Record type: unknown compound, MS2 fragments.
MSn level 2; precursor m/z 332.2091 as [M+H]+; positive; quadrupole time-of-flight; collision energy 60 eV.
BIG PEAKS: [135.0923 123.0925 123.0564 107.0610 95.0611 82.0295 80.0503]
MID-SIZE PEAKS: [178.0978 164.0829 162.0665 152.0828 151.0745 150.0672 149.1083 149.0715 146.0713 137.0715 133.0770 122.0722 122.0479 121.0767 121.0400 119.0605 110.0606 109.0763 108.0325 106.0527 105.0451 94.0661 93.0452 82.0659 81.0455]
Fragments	123.0925 C7H11N2+, 95.0611 C5H7N2+, 80.0503 C5H6N+
Formula	C17H25N5O2
Smiles	CCn1cc(C2CCN(c3cc(OC)nc(COC)n3)CC2)cn1
